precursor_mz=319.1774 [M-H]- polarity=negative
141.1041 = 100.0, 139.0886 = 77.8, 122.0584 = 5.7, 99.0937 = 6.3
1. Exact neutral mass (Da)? 320.1848
2. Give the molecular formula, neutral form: C16H24N4O3
3. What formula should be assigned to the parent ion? C16H23N4O3-
4. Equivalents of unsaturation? 7
5. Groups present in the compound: amide; urea; pyridine; piperidine
6. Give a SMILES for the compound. N(C(C)=O)C1CCCN(C(=O)NCc2c(C)cc(C)[nH]c2=O)C1
7. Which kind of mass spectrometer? Bruker timsTOF Pro 2
8. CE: 60 eV
9. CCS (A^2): 187.0
